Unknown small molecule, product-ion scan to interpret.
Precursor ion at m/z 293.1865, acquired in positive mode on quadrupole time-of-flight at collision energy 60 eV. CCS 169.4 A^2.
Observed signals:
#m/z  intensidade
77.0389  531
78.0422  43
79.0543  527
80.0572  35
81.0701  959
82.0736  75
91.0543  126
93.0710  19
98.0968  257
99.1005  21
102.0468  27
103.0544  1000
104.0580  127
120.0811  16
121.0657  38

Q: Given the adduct [M+H]+, what is the neutral mass? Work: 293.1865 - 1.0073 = 292.1792 Da.
How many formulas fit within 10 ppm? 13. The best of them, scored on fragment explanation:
C9H24N8OS -0.5 ppm, 50%
C16H24N2O3 +1.8 ppm, 97%
C10H25N6O2P +5.3 ppm, 52%
C14H21FN6 -6.7 ppm, 92%
C9H21FN8O2 +7.1 ppm, 52%
Formula C16H24N2O3 matches the most product ion signal (+1.8 ppm, 6 rings plus double bonds).
What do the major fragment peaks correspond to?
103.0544 C8H7+, loss of C8H18N2O3
98.0968 C6H12N+, loss of C10H13NO3
81.0701 C6H9+, loss of C10H16N2O3
79.0543 C6H7+, loss of C10H18N2O3
77.0389 C6H5+, loss of C10H20N2O3; phenyl
Pieces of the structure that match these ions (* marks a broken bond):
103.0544 *CC(*)c1ccccc1
98.0968 *NC1CCCCC1*
81.0701 *C1CCCCC1*
79.0543 *c1ccccc1
Pretty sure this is 1-(2-hydroxy-1-phenylethyl)-3-(2-methoxycyclohexyl)urea, C16H24N2O3, SMILES COC1CCCCC1NC(=O)NC(CO)c1ccccc1.
